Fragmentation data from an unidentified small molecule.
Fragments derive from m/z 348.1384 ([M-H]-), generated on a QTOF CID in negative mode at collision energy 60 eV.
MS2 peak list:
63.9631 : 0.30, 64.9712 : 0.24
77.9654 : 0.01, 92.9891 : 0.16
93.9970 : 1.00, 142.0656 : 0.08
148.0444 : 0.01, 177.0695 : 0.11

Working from [M-H]-: M = 348.1384 + 1.0073 = 349.1457 Da.
For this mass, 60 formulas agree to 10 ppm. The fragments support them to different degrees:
C17H23N3O3S -1.0 ppm, 100%
C11H24N7O2PS +2.0 ppm, 100%
C12H23F4N3O2S +2.8 ppm, 100%
Equal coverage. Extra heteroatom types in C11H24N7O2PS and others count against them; C17H23N3O3S stands (-1.0 ppm, RDBE 8).
Annotated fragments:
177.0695 C6H13N2O2S-, loss of C11H9NO
93.9970 CH4NO2S-, loss of C16H18N2O
92.9891 CH3NO2S-, loss of C16H19N2O
64.9712 HO2S-, loss of C17H21N3O
63.9631 O2S-, loss of C17H22N3O
Proposed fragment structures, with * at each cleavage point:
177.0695 *N1CCCC(S(=O)(=O)NC)C1
93.9970 *S(=O)(=O)NC
92.9891 *S(=O)(=O)NC
The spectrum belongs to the C17H23N3O3S compound CNS(=O)(=O)C1CCCN(C(=O)CCc2ccc3[nH]ccc3c2)C1.
